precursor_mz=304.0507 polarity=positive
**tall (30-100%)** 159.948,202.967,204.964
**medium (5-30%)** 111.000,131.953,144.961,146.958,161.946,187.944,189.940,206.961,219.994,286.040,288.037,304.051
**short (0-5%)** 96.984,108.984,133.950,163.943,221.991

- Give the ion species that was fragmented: [M+H]+
- what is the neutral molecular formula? C13H15Cl2NO3
- Best-matching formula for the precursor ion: C13H16Cl2NO3+
- Determine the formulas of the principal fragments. 286.040 C13H14Cl2NO2+, 202.967 C8H5Cl2O2+, 159.948 C6H2Cl2O+
- What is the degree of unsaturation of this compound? 6
- Name: 4,5-dichloro-N-[(1S,2S)-2-hydroxycyclopentyl]-2-methoxybenzamide
- Please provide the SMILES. COc1cc(Cl)c(Cl)cc1C(=O)NC1CCCC1O
- Instrument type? Bruker timsTOF Pro 2
- Collision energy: stepped 20/40/60 eV
- CCS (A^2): 165.0
